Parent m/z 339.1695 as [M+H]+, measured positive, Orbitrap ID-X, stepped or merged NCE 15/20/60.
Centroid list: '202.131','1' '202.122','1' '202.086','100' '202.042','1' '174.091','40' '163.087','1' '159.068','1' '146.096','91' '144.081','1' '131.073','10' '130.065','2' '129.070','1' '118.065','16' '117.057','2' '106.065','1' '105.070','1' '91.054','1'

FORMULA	C20H22N2O3
GROUPS	amide, lactam, benzene ring
SMILES	O=C(CN1C(=O)CCCc2ccccc21)NCCOc1ccccc1
